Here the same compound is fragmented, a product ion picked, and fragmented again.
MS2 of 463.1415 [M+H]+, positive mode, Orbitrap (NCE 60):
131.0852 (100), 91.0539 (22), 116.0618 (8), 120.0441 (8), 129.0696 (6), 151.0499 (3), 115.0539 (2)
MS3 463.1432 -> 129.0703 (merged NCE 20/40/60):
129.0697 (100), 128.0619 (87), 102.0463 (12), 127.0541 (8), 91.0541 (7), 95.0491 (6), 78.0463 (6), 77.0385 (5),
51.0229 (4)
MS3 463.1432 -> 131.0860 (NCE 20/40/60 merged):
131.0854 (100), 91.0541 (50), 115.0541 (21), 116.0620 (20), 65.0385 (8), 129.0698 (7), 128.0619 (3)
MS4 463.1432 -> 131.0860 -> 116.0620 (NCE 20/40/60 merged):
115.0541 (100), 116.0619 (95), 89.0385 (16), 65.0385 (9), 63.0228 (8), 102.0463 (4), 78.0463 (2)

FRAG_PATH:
C24H23N4O4S+ -(C14H14N4O4S)-> C10H9+
C24H23N4O4S+ -(C14H12N4O4S)-> C10H11+ -(CH3)-> C9H8+
{"formula": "C24H22N4O4S", "smiles": "[nH]1c(=O)[nH]c2cc(S(=O)(=O)Nc3ccc(C(=O)NCc4ccc5c(c4)CCC5)cc3)ccc12"}
